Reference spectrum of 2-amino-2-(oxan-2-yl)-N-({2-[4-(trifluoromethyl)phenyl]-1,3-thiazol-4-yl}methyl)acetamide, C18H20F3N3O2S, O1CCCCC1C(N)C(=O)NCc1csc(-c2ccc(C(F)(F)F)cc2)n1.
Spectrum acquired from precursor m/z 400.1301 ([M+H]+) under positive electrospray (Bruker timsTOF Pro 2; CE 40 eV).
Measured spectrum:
69.071 3
70.996 2
79.055 4
97.065 61
114.092 26
242.025 100
259.052 5
